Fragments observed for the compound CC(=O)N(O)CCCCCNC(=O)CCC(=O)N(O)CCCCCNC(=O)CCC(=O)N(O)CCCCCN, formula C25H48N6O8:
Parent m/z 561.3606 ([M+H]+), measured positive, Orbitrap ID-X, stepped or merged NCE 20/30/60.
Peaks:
43.0176; 5%
69.0695; 11%
76.0389; 3%
84.0440; 4%
84.0804; 44%
85.0882; 7%
88.0388; 5%
100.0389; 23%
102.0910; 69%
112.0389; 5%
137.1071; 4%
138.0912; 5%
144.1017; 20%
154.0860; 5%
165.1022; 6%
183.1129; 6%
201.1232; 70%
243.1337; 100%
319.2339; 32%
561.3600; 13%
